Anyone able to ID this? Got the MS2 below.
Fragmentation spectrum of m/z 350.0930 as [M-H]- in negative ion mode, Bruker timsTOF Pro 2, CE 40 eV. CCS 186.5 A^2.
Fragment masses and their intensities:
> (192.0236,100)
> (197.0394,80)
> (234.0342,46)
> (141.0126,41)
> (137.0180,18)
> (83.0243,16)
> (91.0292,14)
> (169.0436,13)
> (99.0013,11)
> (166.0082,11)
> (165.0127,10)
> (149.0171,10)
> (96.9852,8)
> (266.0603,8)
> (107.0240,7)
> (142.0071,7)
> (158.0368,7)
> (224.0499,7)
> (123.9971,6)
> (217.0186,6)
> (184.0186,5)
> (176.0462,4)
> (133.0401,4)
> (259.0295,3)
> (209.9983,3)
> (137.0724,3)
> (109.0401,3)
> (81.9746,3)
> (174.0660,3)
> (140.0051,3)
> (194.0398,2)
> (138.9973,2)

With [M-H]- as the ion type, we get M = 350.0930 + 1.0073 = 351.1003.
93 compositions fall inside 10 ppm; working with C14H17N5O4S (+0.4 ppm; RDBE 9).
Interpreting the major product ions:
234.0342 C10H8N3O2S-, loss of C4H8N2O2
197.0394 C8H9N2O2S-, loss of C6H7N3O2
192.0236 C8H6N3OS-, loss of C6H10N2O3
169.0436 C7H9N2OS-, loss of C7H7N3O3
141.0126 C5H5N2OS-, loss of C9H11N3O3
137.0180 C6H5N2S-, loss of C8H11N3O4
99.0013 C3H3N2S-, loss of C11H13N3O4
91.0292 C5H3N2-, loss of C9H13N3O4S
83.0243 C3H3N2O-, loss of C11H13N3O3S
These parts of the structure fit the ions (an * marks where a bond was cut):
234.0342 *C1CC(*)N(C(=O)c2csc(NC(C)=O)n2)C1
141.0126 *c1csc(NC(C)=O)n1
99.0013 *Nc1nc(*)cs1
83.0243 *c1nc(C)no1
The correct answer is N-{4-[(2R,4S)-4-methoxy-2-(3-methyl-1,2,4-oxadiazol-5-yl)pyrrolidine-1-carbonyl]-1,3-thiazol-2-yl}acetamide, C14H17N5O4S, SMILES COC1CC(c2nc(C)no2)N(C(=O)c2csc(NC(C)=O)n2)C1.
